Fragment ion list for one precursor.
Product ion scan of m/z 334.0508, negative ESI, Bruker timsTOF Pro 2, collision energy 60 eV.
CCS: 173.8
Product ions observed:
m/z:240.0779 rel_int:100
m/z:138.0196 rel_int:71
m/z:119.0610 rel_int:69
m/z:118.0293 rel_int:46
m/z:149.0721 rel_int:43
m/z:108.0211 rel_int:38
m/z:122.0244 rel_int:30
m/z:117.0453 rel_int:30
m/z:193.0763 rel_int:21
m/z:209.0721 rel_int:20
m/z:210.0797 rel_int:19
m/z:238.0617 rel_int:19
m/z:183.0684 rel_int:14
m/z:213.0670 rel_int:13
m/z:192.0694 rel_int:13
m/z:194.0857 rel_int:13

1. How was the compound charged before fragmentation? [M-H]-
2. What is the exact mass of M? 335.0576
3. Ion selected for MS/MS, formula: C14H12N3O5S-
4. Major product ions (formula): 149.0721 C8H9N2O-, 119.0610 C7H7N2-, 118.0293 C7H4NO-
5. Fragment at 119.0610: C7H7N2-
6. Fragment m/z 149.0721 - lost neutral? C6H3NO4S
7. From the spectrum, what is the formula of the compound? C14H13N3O5S
8. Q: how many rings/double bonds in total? 10
9. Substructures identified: aniline nitrogen, nitro, sulfonamide, benzene ring, pyridine
10. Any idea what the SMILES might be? O=[N+]([O-])c1ccc(S(=O)(=O)Nc2cnc3c(c2)COCC3)cc1
